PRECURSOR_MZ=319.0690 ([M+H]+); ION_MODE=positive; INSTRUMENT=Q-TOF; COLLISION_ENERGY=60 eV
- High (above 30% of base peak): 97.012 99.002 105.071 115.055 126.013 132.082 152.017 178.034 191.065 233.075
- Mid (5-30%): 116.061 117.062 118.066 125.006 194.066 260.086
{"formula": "C14H14N4OS2", "smiles": "CC1CCc2c(sc3nc(Cc4cnsn4)[nH]c(=O)c23)C1"}
